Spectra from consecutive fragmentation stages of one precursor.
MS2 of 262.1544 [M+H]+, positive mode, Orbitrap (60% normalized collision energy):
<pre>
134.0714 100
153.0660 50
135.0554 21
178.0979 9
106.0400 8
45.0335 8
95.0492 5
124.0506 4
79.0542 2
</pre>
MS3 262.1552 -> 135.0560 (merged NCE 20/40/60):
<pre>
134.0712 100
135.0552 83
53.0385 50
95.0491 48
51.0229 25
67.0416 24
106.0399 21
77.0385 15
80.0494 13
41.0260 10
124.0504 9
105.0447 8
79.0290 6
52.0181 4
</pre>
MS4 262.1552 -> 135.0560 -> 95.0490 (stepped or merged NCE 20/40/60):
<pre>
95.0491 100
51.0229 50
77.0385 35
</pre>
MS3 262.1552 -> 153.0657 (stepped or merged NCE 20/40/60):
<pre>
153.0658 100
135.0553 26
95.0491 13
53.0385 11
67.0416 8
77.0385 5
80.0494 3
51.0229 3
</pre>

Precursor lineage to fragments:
C14H20N3O2+ -(C7H13NO)-> C7H7N2O+ -(CN2)-> C6H7O+
Predicted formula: C14H19N3O2
Propose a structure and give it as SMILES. [nH]1nc(C(=O)N2CCOCC2C2CC2)c2c1CCC2
